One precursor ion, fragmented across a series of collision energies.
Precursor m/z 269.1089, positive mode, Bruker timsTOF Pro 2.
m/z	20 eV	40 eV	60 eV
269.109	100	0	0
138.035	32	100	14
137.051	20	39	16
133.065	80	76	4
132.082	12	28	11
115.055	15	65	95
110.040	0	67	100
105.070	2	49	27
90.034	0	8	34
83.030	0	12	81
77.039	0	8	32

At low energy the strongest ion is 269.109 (C16H14FN2O+), but at high energy 110.040 (C6H5FN+) outgrows it.
Note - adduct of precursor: [M+H]+
Candidate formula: C16H13FN2O
Report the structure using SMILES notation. N#Cc1cc(F)ccc1NC1c2ccccc2CC1O
